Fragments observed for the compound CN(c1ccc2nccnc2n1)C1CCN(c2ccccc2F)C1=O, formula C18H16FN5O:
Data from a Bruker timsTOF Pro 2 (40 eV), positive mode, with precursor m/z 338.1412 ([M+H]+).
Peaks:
intense (>30%): 124.056 [C7H7FN+]; 146.072; 187.098 [C10H11N4+] | moderate (5-30%): 199.099 | faint (<5%): 77.039; 122.040 [C7H5FN+]; 150.072 [C9H9FN+]; 159.068; 161.083; 184.075; 227.093 [C12H11N4O+]
